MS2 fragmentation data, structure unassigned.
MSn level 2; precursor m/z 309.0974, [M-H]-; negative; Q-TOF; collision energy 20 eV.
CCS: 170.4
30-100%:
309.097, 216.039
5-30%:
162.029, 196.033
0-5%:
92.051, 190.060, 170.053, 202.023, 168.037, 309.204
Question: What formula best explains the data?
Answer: C14H13F3N4O
Question: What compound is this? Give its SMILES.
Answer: n1ccc(C(F)(F)F)nc1NC(C)C(=O)Nc1ccccc1
